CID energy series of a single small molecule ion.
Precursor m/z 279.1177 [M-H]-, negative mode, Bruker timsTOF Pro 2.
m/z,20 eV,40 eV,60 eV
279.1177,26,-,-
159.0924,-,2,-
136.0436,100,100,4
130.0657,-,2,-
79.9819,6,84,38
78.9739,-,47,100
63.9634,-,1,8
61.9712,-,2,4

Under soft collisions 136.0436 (C4H10NO2S-) leads; under hard collisions 78.9739 (HNO2S-) leads.
For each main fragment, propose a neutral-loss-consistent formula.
136.0436 C4H10NO2S-; 79.9819 H2NO2S-; 78.9739 HNO2S-
Molecular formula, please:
C14H20N2O2S
Can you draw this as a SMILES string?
CCCCS(=O)(=O)NCCc1c[nH]c2ccccc12
